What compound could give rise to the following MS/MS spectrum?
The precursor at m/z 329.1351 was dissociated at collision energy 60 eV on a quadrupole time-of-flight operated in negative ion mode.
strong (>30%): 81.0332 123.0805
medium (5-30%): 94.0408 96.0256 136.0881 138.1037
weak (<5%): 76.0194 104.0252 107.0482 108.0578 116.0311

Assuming [M-H]-, what neutral mass results? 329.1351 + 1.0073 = 330.1424 Da.
formula_candidates=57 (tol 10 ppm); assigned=C13H17F3N6O; error=+2.4 ppm; rdbe=7
With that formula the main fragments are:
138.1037 C7H12N3-, loss of C6H4F3N3O
136.0881 C7H10N3-, loss of C6H6F3N3O
104.0252 C5H2N3-, loss of C8H14F3N3O
94.0408 C4H4N3-, loss of C9H12F3N3O
76.0194 C5H2N-, loss of C8H14F3N5O
Substructures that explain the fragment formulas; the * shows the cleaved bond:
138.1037 *Nc1cc(CCC)nn1C
136.0881 *Nc1cc(CCC)nn1C
Final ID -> c1(NC(=O)Nc2cc(CCC)nn2C)ccn(CC(F)(F)F)n1 | C13H17F3N6O
